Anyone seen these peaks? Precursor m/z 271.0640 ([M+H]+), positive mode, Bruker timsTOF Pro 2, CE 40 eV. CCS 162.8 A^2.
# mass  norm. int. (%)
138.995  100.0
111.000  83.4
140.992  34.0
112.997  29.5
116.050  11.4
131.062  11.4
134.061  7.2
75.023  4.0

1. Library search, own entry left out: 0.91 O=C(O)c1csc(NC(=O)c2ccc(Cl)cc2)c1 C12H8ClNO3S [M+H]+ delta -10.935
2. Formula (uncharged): C15H11ClN2O
3. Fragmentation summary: 138.995 C7H4ClO+; 116.050 C8H6N+; 111.000 C6H4Cl+; 75.023 C6H3+
4. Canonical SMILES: c12cc[nH]c1ccc(NC(=O)c1cccc(Cl)c1)c2
5. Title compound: 3-chloro-N-(1H-indol-5-yl)benzamide
